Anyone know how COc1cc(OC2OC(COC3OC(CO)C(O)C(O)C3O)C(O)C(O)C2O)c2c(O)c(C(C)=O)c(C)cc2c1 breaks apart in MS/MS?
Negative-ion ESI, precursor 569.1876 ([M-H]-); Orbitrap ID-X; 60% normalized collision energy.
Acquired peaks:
215.035 4
230.059 100 C13H10O4-
245.082 96 C14H13O4-
